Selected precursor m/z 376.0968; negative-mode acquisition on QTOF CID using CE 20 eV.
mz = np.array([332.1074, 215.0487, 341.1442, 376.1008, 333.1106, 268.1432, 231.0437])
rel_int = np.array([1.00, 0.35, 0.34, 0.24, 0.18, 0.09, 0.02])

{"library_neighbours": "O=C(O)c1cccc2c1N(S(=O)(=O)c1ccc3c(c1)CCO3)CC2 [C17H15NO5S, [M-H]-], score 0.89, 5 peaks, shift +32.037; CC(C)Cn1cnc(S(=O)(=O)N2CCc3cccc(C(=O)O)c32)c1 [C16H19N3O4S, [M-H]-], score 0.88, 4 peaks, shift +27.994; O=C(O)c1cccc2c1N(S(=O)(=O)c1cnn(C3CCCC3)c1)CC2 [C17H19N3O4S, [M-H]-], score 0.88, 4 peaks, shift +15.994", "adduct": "[M-H]-", "candidate_formulas": "C20H15F4NO2 (+0.5 ppm), C17H19N3O5S (-1.2 ppm), C15H22ClFN3O3P (-8.1 ppm); 125 CHNOPSFCl formulas within 10 ppm", "formula": "C17H19N3O5S", "fragments": "332.1074 C16H18N3O3S-, 215.0487 C8H11N2O3S-", "smiles": "O=C(O)c1cccc2c1N(S(=O)(=O)c1cnn(C3CCOCC3)c1)CC2"}
